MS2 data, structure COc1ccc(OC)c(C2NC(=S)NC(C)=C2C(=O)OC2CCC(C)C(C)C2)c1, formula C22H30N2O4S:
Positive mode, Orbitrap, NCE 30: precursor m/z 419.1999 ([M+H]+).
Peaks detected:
233.0808 1.00, 250.1073 0.29, 171.0220 0.25, 232.0972 0.24, 149.0228 0.09, 71.0850 0.09, 208.0426 0.08, 69.0694 0.08, 309.0915 0.08, 57.0696 0.06
